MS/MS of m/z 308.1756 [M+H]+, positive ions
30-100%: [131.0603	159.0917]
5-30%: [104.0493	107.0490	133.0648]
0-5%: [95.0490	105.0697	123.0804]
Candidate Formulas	C11H22F5N3O (+0.1 ppm), C19H21N3O (-0.5 ppm), C9H19F2N9O (+0.8 ppm), C12H18FN9 (+4.6 ppm); 8 CHNOPSFCl formulas within 5 ppm
Formula	C19H21N3O
Fragments	159.0917 C10H11N2+, 133.0648 C9H9O+, 131.0603 C8H7N2+, 105.0697 C8H9+, 104.0493 C7H6N+
Name	N-[(1-ethyl-1H-indazol-3-yl)methyl]-3,5-dimethylbenzamide
Smiles	CCn1nc(CNC(=O)c2cc(C)cc(C)c2)c2ccccc21
Instrument	Orbitrap ID-X
Collision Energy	60% (normalized)
